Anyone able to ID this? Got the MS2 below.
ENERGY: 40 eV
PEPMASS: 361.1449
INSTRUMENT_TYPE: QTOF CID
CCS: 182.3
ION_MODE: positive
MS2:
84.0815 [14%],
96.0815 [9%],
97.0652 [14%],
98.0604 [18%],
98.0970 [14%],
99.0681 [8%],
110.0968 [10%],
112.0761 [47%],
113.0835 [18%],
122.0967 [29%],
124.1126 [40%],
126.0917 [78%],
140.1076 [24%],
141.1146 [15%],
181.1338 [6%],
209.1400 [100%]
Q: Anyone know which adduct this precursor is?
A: [M+H]+
Q: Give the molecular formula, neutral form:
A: C16H20N6O2S
Q: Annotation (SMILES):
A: CC(c1nc(-c2cccs2)no1)N1CCCC(O)(Cn2ccnn2)C1
